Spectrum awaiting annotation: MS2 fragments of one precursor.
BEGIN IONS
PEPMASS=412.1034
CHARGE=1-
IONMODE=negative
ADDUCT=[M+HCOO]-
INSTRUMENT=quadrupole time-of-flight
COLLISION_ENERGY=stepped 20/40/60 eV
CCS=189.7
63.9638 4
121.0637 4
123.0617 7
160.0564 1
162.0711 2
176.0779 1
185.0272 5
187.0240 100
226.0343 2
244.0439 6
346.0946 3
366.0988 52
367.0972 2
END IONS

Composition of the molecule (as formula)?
C18H19F2NO3S
Putative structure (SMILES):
Cc1ccc(CS(=O)(=O)N2CC(O)CC2c2cccc(F)c2)c(F)c1
Annotated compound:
1-[(2-fluoro-4-methylphenyl)methanesulfonyl]-5-(3-fluorophenyl)pyrrolidin-3-ol
